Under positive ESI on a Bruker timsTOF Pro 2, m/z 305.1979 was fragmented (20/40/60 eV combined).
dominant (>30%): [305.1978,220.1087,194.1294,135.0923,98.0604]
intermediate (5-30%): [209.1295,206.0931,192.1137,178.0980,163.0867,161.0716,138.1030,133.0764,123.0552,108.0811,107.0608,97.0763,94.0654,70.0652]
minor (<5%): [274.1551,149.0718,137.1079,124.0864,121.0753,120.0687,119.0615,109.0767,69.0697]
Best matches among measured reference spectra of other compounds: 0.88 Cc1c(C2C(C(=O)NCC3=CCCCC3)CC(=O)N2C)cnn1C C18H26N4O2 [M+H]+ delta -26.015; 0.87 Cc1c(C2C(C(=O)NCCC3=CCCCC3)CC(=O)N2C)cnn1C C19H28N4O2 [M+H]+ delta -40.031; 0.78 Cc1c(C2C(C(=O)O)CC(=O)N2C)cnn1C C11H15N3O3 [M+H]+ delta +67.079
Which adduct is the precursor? [M+H]+
Formula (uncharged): C16H24N4O2
Assign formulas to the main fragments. 194.1294 C10H16N3O+, 135.0923 C8H11N2+, 98.0604 C5H8NO+
Putative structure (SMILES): CN1C(=O)CC(C(=O)NCC=C(C)C)C1c1cnn(C)c1C
